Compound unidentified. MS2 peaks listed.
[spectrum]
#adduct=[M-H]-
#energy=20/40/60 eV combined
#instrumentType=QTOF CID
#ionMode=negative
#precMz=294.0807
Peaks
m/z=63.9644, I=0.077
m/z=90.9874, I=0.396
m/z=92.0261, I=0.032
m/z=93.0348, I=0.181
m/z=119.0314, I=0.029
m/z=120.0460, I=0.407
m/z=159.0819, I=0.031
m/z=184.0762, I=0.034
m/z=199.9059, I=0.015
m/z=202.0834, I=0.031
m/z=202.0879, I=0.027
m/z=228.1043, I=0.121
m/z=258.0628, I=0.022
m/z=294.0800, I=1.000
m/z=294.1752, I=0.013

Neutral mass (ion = [M-H]-): 294.0807 + 1.0073 = 295.0880 Da.
Accurate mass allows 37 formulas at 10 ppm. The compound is C14H17NO4S (+0.5 ppm, 7 rings plus double bonds).
What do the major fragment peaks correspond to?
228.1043 C14H14NO2-, loss of H2O2S
184.0762 C12H10NO-, loss of C2H6O3S
159.0819 C11H11O-, loss of C3H5NO3S
120.0460 C7H6NO-, loss of C7H10O3S
93.0348 C6H5O-, loss of C8H11NO3S
92.0261 C6H4O-, loss of C8H12NO3S
90.9874 C2H3O2S-, loss of C12H13NO2
63.9644 O2S-, loss of C14H16NO2
The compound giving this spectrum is N-(3,4-dihydro-2H-1-benzopyran-4-yl)-1,1-dioxo-1lambda6-thiolane-3-carboxamide, C14H17NO4S, SMILES O=C(NC1CCOc2ccccc21)C1CCS(=O)(=O)C1.
